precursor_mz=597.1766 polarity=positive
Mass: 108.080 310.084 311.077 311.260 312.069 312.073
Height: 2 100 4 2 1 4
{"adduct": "[2M+Na]+", "formula": "C11H17N3O4S", "smiles": "CNC(=O)c1cc(S(=O)(=O)N2CC(OC)C2)cn1C", "instrument": "Bruker timsTOF Pro 2", "collision_energy": "40 eV", "ccs": "241.8"}
